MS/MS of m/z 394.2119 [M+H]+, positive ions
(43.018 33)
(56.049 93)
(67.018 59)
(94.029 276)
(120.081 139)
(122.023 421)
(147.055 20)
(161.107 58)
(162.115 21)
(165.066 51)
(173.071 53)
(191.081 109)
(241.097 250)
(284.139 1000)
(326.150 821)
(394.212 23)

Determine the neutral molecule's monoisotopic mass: 393.2052
Formula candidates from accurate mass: C23H27N3O3 (-1.6 ppm), C14H29FN7O3P (-1.9 ppm), C21H26F3N3O (+4.6 ppm); 31 CHNOPSFCl formulas within 5 ppm
Molecular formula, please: C23H27N3O3
Deduce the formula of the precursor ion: C23H28N3O3+
Translate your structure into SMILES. CC(=O)c1ccc(N2CCN(C(=O)c3ccnc(OC4CCCC4)c3)CC2)cc1
MS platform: Orbitrap ID-X, MSn scans merged into one pseudo-MS2
CE: merged NCE 15/20/40/60
